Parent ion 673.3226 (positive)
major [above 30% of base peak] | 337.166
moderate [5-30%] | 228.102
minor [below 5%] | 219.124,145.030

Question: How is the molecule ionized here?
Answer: [2M+H]+
Question: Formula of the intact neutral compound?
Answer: C19H20N4O2
Question: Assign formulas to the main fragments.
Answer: 337.166 C19H21N4O2+, 228.102 C14H14NO2+
Question: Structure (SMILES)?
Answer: CN(c1cccnn1)C1CCN(C(=O)c2cc3ccccc3o2)CC1
Question: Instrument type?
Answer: Bruker timsTOF Pro 2
Question: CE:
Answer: 40 eV
Question: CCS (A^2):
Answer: 246.3
